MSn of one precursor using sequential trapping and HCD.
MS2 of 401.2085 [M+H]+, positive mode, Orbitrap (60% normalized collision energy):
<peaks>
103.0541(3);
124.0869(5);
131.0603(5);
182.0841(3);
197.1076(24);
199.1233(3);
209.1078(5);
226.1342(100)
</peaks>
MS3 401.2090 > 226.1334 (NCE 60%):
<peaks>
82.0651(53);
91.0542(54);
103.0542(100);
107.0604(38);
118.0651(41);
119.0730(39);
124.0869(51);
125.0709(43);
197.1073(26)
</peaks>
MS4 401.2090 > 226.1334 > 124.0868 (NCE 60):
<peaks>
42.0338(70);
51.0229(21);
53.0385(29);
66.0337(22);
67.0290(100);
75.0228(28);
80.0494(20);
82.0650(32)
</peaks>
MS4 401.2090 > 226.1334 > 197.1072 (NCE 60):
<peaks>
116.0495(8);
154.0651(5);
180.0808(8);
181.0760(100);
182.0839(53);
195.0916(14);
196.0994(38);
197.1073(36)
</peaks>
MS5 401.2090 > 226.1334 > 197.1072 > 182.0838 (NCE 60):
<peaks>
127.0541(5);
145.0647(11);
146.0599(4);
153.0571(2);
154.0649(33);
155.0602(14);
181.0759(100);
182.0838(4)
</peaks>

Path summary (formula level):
C23H25N6O+ -(C9H9N3O)-> C14H16N3+ -(C8H6)-> C6H10N3+
C23H25N6O+ -(C9H9N3O)-> C14H16N3+ -(CH3N)-> C13H13N2+ -(CH3)-> C12H10N2+
Composition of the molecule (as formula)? C23H24N6O
Assigned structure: Cc1cc(C)nc(NC(Cc2ccccc2)C(=O)NCc2nc3ccccc3[nH]2)n1
